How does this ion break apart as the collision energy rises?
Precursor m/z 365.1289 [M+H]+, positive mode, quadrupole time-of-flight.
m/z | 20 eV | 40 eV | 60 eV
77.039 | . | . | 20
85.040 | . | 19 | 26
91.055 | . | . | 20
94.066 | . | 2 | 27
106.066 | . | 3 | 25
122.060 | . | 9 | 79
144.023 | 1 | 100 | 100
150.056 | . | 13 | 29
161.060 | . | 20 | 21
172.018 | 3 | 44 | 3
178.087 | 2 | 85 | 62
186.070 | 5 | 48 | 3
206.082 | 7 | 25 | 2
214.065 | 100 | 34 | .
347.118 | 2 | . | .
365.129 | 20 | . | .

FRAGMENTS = 206.082 C11H12NO3+; 186.070 C7H12N3OS+; 178.087 C10H12NO2+; 161.060 C10H9O2+; 150.056 C8H8NO2+; 144.023 C4H6N3OS+; 122.060 C7H8NO+; 106.066 C7H8N+
FORMULA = C16H20N4O4S
SMILES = CCCn1c(O)nnc1SC(C)C(=O)Nc1ccc2c(c1)OCCO2
NAME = N-(2,3-dihydro-1,4-benzodioxin-6-yl)-2-[(5-hydroxy-4-propyl-4H-1,2,4-triazol-3-yl)sulfanyl]propanamide
